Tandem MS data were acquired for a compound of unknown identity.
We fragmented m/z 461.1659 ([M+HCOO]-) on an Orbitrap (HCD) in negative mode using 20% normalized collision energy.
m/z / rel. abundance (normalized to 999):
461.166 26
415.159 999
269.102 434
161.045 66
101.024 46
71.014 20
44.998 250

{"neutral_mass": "416.1682", "fragments": "415.159 C19H27O10-; 269.102 C13H17O6-; 44.998 CHO2-", "neutral_losses": "CH2O2 (formic acid from the adduct) to 415.159", "formula": "C19H28O10", "groups": "alcohol; glycoside; benzene ring", "name": "hydrangeifolin I", "smiles": "CC1OC(OCC2OC(OCc3ccccc3)C(O)C(O)C2O)C(O)C(O)C1O"}
